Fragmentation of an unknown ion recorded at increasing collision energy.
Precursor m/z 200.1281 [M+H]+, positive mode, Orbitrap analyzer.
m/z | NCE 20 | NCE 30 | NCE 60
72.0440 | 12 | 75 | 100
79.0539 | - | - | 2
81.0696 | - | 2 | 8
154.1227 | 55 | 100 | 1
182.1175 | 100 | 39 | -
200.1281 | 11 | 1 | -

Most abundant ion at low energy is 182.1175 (C10H16NO2+); at high energy it is 72.0440 (C3H6NO+).
Question: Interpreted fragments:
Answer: 182.1175 C10H16NO2+, 154.1227 C9H16NO+, 72.0440 C3H6NO+
Question: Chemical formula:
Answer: C10H17NO3
Question: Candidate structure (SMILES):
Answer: CN(C)C(=O)C1CCC(C(=O)O)CC1
